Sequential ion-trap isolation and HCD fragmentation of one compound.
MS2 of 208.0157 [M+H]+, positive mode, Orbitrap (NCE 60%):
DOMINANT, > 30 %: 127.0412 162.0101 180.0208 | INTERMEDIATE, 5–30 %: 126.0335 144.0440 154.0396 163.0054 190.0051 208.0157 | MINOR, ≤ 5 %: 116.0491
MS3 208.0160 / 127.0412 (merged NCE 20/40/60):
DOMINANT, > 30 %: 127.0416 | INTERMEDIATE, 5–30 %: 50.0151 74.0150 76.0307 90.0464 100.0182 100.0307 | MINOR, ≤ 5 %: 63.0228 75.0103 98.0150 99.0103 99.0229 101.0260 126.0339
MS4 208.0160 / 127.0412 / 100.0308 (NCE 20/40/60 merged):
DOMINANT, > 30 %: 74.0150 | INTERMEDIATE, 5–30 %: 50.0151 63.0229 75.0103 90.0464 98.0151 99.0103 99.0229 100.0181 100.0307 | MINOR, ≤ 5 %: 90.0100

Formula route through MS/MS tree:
C10H7ClNO2+, minus CH2ClO2 gives C9H5N+, minus CHN gives C8H4+
- Suggest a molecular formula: C10H6ClNO2
- Propose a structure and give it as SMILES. O=C(O)c1cc(Cl)cc2cccnc12
